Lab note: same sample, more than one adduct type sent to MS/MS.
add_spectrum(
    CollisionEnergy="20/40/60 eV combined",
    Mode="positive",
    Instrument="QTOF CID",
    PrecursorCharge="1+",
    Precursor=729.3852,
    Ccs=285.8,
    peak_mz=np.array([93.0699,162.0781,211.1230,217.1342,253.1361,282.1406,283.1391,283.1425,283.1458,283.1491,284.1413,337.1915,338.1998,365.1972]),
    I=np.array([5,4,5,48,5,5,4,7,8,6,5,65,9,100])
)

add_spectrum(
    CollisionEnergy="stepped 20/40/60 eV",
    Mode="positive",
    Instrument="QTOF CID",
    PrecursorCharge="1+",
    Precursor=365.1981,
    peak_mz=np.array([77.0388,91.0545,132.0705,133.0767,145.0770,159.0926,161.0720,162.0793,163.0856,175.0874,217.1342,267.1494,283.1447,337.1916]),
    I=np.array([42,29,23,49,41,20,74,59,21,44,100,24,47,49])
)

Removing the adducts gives 364.1890 from 729.3852 as [2M+H]+; 364.1908 from 365.1981 as [M+H]+.
{"formula": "C21H24N4O2", "fragments": "from the [M+H]+ precursor, 337.1916 C21H25N2O2+, 217.1342 C13H17N2O+, 162.0793 C9H10N2O+, 161.0720 C9H9N2O+, 133.0767 C8H9N2+", "smiles": "C1Cc2cc(NC(=O)CCC3(CCC#C)N=N3)ccc2N(CC2CC2)C1=O"}
